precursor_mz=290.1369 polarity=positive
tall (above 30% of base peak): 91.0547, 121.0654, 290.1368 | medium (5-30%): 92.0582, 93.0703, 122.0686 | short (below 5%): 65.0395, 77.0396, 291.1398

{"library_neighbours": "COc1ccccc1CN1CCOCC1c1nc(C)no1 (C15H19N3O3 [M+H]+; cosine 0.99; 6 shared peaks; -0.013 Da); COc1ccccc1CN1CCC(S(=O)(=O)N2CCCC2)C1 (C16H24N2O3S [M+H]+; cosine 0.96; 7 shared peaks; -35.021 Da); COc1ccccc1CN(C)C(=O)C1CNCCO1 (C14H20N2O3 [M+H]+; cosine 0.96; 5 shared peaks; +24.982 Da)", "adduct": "[M+H]+", "neutral_mass": "289.1290", "formula": "C14H18F3NO2", "fragments": "121.0654 C8H9O+, 93.0703 C7H9+, 91.0547 C7H7+", "smiles": "COc1ccccc1CN1CCC(O)(C(F)(F)F)CC1", "instrument": "Bruker timsTOF Pro 2", "collision_energy": "stepped 20/40/60 eV", "ccs": "158.3"}
